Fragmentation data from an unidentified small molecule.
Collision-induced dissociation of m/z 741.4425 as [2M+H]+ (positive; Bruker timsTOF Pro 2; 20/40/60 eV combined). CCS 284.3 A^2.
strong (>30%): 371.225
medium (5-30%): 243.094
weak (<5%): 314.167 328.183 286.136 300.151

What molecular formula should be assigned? C21H27FN4O. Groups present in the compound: amide; tertiary amine; benzene ring; piperazine; pyrazole; aryl fluoride. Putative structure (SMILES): CCN1CCN(C(=O)c2nn(-c3cc(C)ccc3F)c3c2CCC3)C(C)C1.
